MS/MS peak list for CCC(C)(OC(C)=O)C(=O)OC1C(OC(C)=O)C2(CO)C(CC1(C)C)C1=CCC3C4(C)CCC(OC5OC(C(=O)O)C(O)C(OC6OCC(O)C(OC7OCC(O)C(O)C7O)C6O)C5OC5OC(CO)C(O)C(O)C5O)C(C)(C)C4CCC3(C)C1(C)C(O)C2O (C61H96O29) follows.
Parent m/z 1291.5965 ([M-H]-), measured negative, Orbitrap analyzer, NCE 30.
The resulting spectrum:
| m/z | 相対強度 |
| :--- | :--- |
| 89.024 | 769 |
| 99.045 | 761 |
| 117.055 | 774 |
| 159.066 | 1000 |
